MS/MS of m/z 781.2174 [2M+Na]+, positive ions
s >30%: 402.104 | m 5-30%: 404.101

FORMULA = C16H21N5O2S2
INSTRUMENT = Bruker timsTOF Pro 2
COLLISION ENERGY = 40 eV
CCS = 264.7
